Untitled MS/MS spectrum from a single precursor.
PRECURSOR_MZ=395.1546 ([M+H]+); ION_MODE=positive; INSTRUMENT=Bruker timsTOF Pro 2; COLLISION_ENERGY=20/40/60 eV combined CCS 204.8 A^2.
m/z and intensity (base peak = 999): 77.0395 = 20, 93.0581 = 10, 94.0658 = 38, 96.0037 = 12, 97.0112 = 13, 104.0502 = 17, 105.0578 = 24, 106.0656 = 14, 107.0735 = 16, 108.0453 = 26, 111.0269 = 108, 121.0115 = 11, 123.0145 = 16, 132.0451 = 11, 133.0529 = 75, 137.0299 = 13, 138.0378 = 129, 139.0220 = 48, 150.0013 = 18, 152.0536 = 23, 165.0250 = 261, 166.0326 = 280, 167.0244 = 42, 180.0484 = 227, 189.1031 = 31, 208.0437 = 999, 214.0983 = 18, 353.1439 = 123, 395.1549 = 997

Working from [M+H]+: M = 395.1546 - 1.0073 = 394.1473 Da.
Against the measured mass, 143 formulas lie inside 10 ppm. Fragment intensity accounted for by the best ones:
C15H28Cl2N6S 0.0 ppm, 95%
C13H24ClFN8OS +1.7 ppm, 98%
C12H24FN8O2PS +2.2 ppm, 98%
C21H22N4O2S +2.5 ppm, 100%
With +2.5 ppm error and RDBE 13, C21H22N4O2S fits the fragments better than the alternatives.
Key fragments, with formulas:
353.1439 C19H21N4OS+, loss of ketene (C2H2O)
208.0437 C10H10NO2S+, loss of C11H13N3
180.0484 C9H10NOS+, loss of C12H13N3O
166.0326 C8H8NOS+, loss of C13H15N3O
138.0378 C7H8NS+, loss of C14H15N3O2
Substructure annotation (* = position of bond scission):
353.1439 *Nc1ccc(C(=O)Nc2cc(-c3ccccc3C)nn2C)cc1SC
208.0437 *C(=O)c1ccc(NC(C)=O)c(SC)c1
180.0484 *c1ccc(NC(C)=O)c(SC)c1
138.0378 *Nc1ccc(*)cc1SC
We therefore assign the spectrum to CSc1cc(C(=O)Nc2cc(-c3ccccc3C)nn2C)ccc1NC(C)=O, a compound of formula C21H22N4O2S.
